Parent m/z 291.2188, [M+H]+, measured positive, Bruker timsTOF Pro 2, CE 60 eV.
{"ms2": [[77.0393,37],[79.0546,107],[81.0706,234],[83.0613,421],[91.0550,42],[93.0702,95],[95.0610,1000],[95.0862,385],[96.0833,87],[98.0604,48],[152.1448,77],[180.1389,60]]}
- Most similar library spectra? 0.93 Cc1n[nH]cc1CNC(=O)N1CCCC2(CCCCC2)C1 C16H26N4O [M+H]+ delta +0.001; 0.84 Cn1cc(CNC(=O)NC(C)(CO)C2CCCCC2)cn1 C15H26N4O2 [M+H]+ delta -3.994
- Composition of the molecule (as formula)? C16H26N4O
- Exercise: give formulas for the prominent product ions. 95.0862 C7H11+, 95.0610 C5H7N2+, 83.0613 C4H7N2+, 81.0706 C6H9+, 79.0546 C6H7+
- how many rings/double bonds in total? 6
- Structure, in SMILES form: Cn1cc(CNC(=O)N2CCCC3(CCCCC3)C2)cn1
